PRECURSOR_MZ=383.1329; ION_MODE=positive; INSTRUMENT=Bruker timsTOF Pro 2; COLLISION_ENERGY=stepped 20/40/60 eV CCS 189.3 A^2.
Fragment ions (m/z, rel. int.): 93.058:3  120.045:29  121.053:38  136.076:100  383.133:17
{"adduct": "[M+H]+", "formula": "C17H17F3N4O3", "smiles": "COc1ccccc1N1CC(C(=O)Nc2cnn(CC(F)(F)F)c2)CC1=O"}
